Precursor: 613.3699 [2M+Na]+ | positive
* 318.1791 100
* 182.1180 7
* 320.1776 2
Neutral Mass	295.1896
Formula	C15H25N3O3
Fragments	318.1791 C15H25N3NaO3+, 182.1180 C10H16NO2+
Rdbe	5
Groups	alcohol; nitrile; urea; morpholine
Smiles	CC1(C)CN(C(=O)NCC2(CC#N)CC2)CC(CCO)O1
Name	N-{[1-(cyanomethyl)cyclopropyl]methyl}-6-(2-hydroxyethyl)-2,2-dimethylmorpholine-4-carboxamide
Instrument	Bruker timsTOF Pro 2
Collision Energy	60 eV
Ccs	248.6
